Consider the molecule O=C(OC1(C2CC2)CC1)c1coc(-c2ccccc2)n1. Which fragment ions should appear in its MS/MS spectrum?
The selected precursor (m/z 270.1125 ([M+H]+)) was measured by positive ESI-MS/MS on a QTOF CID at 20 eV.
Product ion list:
• 172.040/100%
• 81.070/63%
• 79.054/48%
• 270.113/16%
• 190.050/13%
• 252.102/11%
• 77.039/6%
• 105.034/6%
